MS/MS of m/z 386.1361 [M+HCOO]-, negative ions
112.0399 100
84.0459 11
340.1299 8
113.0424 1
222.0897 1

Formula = C18H19N3O4
Fragments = 340.1299 C18H18N3O4-; 112.0399 C5H6NO2-; 84.0459 C4H6NO-
Neutral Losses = CH2O2 (formic acid from the adduct) to 340.1299
Smiles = CNC(=O)C1CC(=O)N(C2CN(C(=O)c3cc4ccccc4o3)C2)C1
Instrument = Bruker timsTOF Pro 2
Collision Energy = 20/40/60 eV combined
Ccs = 193.9
